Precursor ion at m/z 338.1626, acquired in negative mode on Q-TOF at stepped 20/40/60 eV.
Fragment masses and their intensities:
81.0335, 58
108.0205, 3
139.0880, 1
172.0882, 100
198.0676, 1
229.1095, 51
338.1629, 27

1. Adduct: [M-H]-
2. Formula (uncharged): C18H21N5O2
3. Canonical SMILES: Cc1noc(C)c1CN(C)C(=O)Nc1cnn(Cc2ccccc2)c1
